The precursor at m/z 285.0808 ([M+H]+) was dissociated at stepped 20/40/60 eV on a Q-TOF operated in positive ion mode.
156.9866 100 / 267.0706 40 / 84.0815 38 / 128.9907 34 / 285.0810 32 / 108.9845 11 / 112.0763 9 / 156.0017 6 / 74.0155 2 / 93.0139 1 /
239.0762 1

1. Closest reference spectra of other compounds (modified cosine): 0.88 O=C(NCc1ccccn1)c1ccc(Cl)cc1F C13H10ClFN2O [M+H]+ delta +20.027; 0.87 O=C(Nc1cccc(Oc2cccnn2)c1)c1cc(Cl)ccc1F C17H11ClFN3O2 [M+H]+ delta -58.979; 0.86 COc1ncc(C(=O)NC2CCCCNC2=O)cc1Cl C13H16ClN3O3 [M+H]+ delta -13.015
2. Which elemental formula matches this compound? C13H14ClFN2O2
3. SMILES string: O=C(NC1CCCCNC1=O)c1ccc(Cl)cc1F
